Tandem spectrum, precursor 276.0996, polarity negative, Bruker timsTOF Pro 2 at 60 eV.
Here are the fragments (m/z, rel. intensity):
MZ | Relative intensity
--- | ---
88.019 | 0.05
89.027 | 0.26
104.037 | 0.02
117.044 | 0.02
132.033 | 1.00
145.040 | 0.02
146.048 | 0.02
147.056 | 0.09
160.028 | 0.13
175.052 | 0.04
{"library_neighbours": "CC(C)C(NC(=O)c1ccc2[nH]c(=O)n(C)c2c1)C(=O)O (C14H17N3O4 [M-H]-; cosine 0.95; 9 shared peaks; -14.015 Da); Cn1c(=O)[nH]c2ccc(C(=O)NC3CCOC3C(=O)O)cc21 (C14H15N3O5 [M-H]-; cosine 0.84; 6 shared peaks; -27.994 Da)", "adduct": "[M-H]-", "candidate_formulas": "C8H18F3N3O2S (-1.1 ppm), C13H15N3O4 (+2.2 ppm), C14H16FN3S (+7.1 ppm), C13H15F4NO (-7.6 ppm), C13H18ClF2NO (+8.6 ppm); 22 CHNOPSFCl formulas within 10 ppm", "formula": "C13H15N3O4", "precursor_ion": "C13H14N3O4-", "fragments": "175.052 C9H7N2O2-; 160.028 C8H4N2O2-; 147.056 C8H7N2O-; 132.033 C7H4N2O-", "smiles": "CCC(NC(=O)c1ccc2[nH]c(=O)n(C)c2c1)C(=O)O", "name": "(2S)-2-[(3-methyl-2-oxo-2,3-dihydro-1H-1,3-benzodiazol-5-yl)formamido]butanoic acid"}
